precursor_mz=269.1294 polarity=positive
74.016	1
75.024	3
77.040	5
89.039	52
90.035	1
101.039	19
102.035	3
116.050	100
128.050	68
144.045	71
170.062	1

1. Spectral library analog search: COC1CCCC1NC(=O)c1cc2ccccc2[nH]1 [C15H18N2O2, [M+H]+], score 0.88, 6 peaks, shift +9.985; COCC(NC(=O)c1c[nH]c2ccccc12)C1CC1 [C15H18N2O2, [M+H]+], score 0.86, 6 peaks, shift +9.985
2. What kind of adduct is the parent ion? [M+H]+
3. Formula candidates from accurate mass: C11H19F3N2S (+0.1 ppm), C7H18FN6O2P (+3.1 ppm), C15H21ClO2 (-3.3 ppm), C16H16N2O2 (+3.5 ppm); 20 CHNOPSFCl formulas within 10 ppm
4. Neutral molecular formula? C16H16N2O2
5. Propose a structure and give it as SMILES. C=CCN(CC=C)C(=O)c1c(O)cnc2ccccc12
6. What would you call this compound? 3-hydroxy-N,N-bis(prop-2-en-1-yl)quinoline-4-carboxamide
7. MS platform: Bruker timsTOF Pro 2
8. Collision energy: 60 eV
9. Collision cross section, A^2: 159.2
